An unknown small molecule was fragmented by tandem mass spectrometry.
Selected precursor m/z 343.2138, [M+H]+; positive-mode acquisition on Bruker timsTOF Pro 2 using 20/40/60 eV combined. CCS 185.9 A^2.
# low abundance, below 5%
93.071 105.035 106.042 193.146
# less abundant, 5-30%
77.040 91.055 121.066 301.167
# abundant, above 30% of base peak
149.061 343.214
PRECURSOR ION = C19H27N4O2+
FORMULA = C19H26N4O2
RDBE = 9
GROUPS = amide, methoxy, benzene ring, piperidine
SMILES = COc1cc(C(=O)N2CCC(c3nncn3C(C)C)CC2)ccc1C
